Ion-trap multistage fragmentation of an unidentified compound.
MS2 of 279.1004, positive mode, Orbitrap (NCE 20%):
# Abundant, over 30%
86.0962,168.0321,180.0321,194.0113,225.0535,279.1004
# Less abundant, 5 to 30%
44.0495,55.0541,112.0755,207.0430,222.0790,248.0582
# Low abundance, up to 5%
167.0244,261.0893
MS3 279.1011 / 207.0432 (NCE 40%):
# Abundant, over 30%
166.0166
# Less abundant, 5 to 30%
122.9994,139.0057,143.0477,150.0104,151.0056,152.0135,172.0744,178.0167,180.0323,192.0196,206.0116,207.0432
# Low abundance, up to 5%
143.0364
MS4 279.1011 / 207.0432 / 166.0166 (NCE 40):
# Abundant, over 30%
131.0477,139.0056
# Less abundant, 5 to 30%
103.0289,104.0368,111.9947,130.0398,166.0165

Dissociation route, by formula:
C13H16ClN4O+, minus C4H8O gives C9H8ClN4+, minus C2H3N gives C7H5ClN3+
Question: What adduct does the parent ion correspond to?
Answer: [M+H]+
Question: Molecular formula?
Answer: C13H15ClN4O
Question: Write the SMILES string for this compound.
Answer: CN(CC1CC1)C(=O)Nc1ccc(Cl)c2cn[nH]c12
